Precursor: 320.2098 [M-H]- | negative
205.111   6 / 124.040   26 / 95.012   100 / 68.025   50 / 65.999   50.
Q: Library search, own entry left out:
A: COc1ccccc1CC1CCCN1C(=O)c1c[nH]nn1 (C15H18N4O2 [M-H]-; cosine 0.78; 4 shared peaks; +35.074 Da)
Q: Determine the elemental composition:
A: C16H27N5O2
Q: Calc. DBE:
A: 6
Q: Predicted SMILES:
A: CC1(C)CN(C2(CNC(=O)c3c[nH]nn3)CCCCC2)CCO1
Q: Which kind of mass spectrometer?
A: Bruker timsTOF Pro 2
Q: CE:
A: 60 eV
Q: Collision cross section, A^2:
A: 189.1
